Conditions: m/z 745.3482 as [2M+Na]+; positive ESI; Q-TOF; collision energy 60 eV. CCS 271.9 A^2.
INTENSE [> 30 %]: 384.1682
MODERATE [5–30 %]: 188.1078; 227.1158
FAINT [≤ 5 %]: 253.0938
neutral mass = 361.1790
formula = C22H23N3O2
precursor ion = C44H46N6NaO4+
fragments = 384.1682 C22H23N3NaO2+; 227.1158 C12H16N2NaO+; 188.1078 C12H14NO+
groups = amide; lactam; benzene ring; indole
smiles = Cc1ccc2[nH]c(C(=O)NC(C)c3cccc(N4CCCC4=O)c3)cc2c1
